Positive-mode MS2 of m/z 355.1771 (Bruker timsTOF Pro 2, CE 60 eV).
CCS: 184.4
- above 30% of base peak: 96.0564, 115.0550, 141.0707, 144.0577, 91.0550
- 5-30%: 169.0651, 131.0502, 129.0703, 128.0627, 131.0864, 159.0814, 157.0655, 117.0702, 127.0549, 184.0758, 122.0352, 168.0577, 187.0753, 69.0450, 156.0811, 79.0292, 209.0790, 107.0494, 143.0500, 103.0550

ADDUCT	[M+H]+
FORMULA	C19H22N4O3
SMILES	CN(C)C(=O)Cn1ccc(NC(=O)C2CC23CCOc2ccccc23)n1
